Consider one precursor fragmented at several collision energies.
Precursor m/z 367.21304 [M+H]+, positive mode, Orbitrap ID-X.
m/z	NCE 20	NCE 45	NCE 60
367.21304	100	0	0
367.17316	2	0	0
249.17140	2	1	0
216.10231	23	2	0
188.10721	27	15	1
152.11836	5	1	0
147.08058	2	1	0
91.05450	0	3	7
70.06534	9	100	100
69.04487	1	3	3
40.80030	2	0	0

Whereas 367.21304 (C21H27N4O2+) is the most intense fragment under gentle conditions, 70.06534 (C4H8N+) prevails under harsh ones.
formula	C21H26N4O2
smiles	O=C(C1CCCN1C(=O)Cc1ccccc1)N1CCC(n2ccnc2)CC1
